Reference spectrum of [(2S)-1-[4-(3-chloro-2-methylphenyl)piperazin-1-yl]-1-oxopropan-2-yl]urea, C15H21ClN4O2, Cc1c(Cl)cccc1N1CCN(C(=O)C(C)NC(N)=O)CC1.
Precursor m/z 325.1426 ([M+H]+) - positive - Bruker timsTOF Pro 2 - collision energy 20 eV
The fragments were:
87.056(3); 115.051(3); 211.100(100); 282.137(73); 308.117(28); 325.143(4)
